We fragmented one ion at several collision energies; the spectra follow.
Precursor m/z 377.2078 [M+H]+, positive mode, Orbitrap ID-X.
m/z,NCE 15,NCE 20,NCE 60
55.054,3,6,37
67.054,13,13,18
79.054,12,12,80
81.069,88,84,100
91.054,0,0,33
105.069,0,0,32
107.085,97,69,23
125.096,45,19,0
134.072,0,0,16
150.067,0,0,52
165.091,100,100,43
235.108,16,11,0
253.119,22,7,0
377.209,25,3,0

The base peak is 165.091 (C10H13O2+) when the collision energy is low and 81.069 (C6H9+) when it is high.
- Identify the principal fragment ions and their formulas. 253.119 C12H17N2O4+, 235.108 C12H15N2O3+, 165.091 C10H13O2+, 150.067 C9H10O2+, 134.072 C9H10O+, 125.096 C8H13O+, 107.085 C8H11+, 105.069 C8H9+
- Top-ranked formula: C20H28N2O5
- Structure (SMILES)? COc1ccc(CCNC(=O)C(=O)NC2CC3(COC(C)C3)C2)cc1OC
